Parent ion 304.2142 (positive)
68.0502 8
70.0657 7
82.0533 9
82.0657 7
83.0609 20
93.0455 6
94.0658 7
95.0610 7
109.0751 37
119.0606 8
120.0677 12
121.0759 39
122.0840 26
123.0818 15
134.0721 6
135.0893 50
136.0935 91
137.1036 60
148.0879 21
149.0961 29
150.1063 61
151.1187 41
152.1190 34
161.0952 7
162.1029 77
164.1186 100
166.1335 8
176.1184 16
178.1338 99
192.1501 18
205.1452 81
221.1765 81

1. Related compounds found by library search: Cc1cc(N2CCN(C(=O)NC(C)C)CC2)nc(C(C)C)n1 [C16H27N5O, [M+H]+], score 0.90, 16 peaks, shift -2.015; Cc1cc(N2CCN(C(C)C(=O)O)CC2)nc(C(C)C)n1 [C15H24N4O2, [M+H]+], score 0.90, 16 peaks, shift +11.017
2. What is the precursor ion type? [M+H]+
3. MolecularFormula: C16H25N5O
4. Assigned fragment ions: 221.1765 C12H21N4+, 205.1452 C11H17N4+, 178.1338 C10H16N3+, 164.1186 C9H14N3+, 162.1029 C9H12N3+
5. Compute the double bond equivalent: 7
6. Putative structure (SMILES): Cc1cc(N2CCN(C(=O)NC3CC3)CC2)nc(C(C)C)n1
7. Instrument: Bruker timsTOF Pro 2
8. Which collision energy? 60 eV
9. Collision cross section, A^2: 180.6
